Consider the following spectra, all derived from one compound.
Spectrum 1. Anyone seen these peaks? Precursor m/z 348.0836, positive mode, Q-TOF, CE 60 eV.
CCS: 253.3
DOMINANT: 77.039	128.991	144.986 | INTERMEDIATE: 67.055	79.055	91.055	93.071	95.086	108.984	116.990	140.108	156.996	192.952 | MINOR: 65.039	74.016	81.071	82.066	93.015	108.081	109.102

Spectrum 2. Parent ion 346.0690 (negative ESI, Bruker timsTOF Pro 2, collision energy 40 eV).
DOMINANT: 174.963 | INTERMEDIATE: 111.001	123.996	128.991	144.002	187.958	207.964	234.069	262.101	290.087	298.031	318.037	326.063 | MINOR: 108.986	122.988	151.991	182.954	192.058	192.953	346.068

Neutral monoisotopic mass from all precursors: 347.0763 from 348.0836 as [M+H]+; 347.0763 from 346.0690 as [M-H]-.
MolecularFormula:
C15H19ClFNO3S
Assign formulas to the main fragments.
from the [M-H]- precursor, 326.063 C15H17ClNO3S-, 298.031 C13H13ClNO3S-, 174.963 C6H4ClO2S-, 128.991 C6H3ClF-, 111.001 C6H4Cl-
SMILES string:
O=S(=O)(NCC1CCOC2(CCC2)C1)c1ccc(Cl)cc1F
